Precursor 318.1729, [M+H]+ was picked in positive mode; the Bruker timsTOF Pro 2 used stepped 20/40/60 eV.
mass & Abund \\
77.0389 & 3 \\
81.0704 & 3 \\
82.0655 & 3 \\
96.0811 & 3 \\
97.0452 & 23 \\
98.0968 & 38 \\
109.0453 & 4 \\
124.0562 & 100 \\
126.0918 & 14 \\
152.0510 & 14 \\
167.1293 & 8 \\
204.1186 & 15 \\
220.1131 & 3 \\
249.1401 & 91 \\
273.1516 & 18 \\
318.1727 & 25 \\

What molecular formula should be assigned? C16H20FN5O. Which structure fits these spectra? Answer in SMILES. NC(=O)C(c1ccc(F)cc1)N1CCCCC1Cn1cncn1.
